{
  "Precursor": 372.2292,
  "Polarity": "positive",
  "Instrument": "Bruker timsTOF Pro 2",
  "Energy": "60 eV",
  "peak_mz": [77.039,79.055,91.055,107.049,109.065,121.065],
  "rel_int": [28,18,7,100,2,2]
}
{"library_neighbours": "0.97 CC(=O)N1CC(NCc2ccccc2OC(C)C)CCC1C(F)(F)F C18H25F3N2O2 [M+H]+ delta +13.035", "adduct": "[M+H]+", "formula": "C21H29N3O3", "smiles": "COC1(c2nc(C3CC3)no2)CCN(Cc2ccccc2OC(C)C)CC1"}
